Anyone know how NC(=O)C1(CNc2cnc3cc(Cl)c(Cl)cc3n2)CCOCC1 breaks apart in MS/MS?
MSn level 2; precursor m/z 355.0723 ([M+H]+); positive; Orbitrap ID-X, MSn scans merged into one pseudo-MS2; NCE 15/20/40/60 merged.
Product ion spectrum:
67.054 [9] (C5H7+) | 69.070 [9] (C5H9+) | 79.054 [6] (C6H7+) | 97.065 [12] (C6H9O+) | 99.010 [4] | 133.979 [9] | 151.990 [4] | 196.967 [21] (C8H3Cl2N2+) | 197.962 [12] | 198.983 [34] (C8H5Cl2N2+) | 213.994 [4] (C8H6Cl2N3+) | 214.978 [40] | 225.994 [100] (C9H6Cl2N3+) | 310.051 [6] (C14H14Cl2N3O+) | 338.045 [48] (C15H14Cl2N3O2+) | 355.072 [63] (C15H17Cl2N4O2+)
